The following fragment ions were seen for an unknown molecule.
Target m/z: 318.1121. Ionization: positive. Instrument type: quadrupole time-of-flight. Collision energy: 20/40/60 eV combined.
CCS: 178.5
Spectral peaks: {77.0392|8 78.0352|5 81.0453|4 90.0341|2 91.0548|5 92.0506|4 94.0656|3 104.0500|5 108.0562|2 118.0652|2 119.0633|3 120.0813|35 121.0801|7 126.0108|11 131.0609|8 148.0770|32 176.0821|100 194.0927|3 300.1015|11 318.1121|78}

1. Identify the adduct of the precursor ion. [M+H]+
2. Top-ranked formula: C15H16ClN5O
3. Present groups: amide; aniline nitrogen; pyridine; pyrrolidine; aryl chloride
4. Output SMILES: N(Cc1ccc(Cl)cn1)C(=O)c1ccc(N2CCCC2)nn1
